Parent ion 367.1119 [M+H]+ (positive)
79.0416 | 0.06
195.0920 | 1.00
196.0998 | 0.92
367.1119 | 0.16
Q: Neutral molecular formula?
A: C20H18N2O3S
Q: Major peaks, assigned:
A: 195.0920 C13H11N2+, 79.0416 C5H5N+
Q: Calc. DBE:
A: 13
Q: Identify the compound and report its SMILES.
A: COc1ccc(S(=O)(=O)Nc2ccccc2C=Cc2ccncc2)cc1
Q: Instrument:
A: Orbitrap ID-X
Q: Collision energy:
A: NCE 30
